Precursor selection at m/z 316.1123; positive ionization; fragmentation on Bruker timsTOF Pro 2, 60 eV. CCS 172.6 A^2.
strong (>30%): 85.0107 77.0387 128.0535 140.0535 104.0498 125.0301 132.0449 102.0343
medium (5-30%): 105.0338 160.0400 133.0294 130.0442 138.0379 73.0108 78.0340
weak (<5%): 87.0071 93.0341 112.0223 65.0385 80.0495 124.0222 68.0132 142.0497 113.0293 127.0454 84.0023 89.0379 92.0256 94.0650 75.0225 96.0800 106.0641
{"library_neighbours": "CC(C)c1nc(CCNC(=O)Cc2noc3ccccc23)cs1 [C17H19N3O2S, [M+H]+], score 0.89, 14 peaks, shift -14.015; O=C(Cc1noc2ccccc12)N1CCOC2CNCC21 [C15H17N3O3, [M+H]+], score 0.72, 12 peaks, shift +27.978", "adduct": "[M+H]+", "candidate_formulas": "C16H17N3O2S (+2.8 ppm), C14H19FNO4P (+4.6 ppm), C8H21N5O4S2 (+4.8 ppm), C8H13F4N7O2 (-5.3 ppm); 49 CHNOPSFCl formulas within 10 ppm", "formula": "C16H17N3O2S", "fragments": "140.0535 C7H10NS+, 128.0535 C6H10NS+, 125.0301 C6H7NS+, 104.0498 C7H6N+, 77.0387 C6H5+", "diagnostic_ions": "77.0387 = phenyl", "smiles": "CCc1nc(CCNC(=O)Cc2noc3ccccc23)cs1"}
